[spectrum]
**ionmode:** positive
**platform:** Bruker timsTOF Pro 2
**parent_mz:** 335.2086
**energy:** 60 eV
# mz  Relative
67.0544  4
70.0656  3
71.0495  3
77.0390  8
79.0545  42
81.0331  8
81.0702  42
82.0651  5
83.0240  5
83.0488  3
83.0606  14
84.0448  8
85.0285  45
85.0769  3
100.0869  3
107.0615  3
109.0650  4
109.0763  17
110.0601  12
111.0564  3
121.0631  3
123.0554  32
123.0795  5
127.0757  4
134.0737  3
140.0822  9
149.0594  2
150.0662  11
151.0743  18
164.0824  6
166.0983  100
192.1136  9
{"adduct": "[M+H]+", "neutral_mass": "334.2005", "precursor_ion": "C17H27N4O3+", "fragments": "166.0983 C8H12N3O+; 123.0554 C6H7N2O+; 110.0601 C6H8NO+; 109.0763 C6H9N2+; 85.0285 C4H5O2+; 83.0606 C4H7N2+; 81.0702 C6H9+; 79.0545 C6H7+", "formula": "C17H26N4O3", "rdbe": "7", "groups": "amide; methoxy; piperazine; pyrimidine", "smiles": "COc1cc(C)nc(N2CCN(C(=O)CCC3CCCO3)CC2)n1", "name": "1-[4-(4-methoxy-6-methylpyrimidin-2-yl)piperazin-1-yl]-3-(oxolan-2-yl)propan-1-one"}
